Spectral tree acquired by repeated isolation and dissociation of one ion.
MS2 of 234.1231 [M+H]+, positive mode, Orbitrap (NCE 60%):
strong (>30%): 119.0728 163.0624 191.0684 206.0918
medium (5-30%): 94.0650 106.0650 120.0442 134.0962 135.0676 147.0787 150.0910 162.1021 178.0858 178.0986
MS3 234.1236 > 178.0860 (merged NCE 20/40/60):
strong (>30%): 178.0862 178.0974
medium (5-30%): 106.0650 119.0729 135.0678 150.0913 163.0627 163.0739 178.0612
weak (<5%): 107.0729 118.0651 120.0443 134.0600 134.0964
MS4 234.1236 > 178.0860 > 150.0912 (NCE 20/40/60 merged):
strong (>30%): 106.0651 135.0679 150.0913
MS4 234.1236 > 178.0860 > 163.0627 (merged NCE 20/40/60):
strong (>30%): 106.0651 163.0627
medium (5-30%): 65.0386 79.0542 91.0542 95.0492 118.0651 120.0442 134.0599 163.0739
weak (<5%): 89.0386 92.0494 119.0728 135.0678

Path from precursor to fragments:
C12H16N3O2+ -(C2H4N2)-> C10H12NO2+ -(CO)-> C9H12NO+
C12H16N3O2+ -(C2H4N2)-> C10H12NO2+ -(CH3)-> C9H9NO2+
State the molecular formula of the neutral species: C12H15N3O2. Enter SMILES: CCc1cc(C(=O)O)c2c(C)nn(CC)c2n1.
